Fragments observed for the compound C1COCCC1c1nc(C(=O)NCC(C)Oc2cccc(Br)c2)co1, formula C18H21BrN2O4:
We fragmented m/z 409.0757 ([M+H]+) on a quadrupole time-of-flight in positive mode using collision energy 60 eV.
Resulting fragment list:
180.066 : 100, 150.055 : 83, 94.066 : 80, 152.071 : 65, 122.060 : 57, 106.065 : 48, 96.081 : 39, 134.061 : 39, 124.076 : 36, 79.054 : 25, 162.055 : 23, 67.054 : 18, 77.039 : 17, 104.049 : 12, 80.050 : 12, 107.050 : 11
CCS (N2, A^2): 198.0
